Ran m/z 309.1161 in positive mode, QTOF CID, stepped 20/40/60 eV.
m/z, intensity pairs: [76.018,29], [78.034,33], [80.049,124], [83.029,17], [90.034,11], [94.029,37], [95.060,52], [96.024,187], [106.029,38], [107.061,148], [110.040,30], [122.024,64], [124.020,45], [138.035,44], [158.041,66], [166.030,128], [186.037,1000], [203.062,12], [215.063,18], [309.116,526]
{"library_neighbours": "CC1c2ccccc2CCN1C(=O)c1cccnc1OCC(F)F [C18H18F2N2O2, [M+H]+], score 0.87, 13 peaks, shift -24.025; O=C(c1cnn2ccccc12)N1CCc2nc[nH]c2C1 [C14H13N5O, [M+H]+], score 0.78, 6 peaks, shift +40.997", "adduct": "[M+H]+", "formula": "C14H14F2N4O2", "fragments": "186.037 C8H6F2NO2+, 166.030 C8H5FNO2+, 107.061 C6H7N2+", "smiles": "O=C(c1cccnc1OCC(F)F)N1CCc2[nH]ncc2C1"}
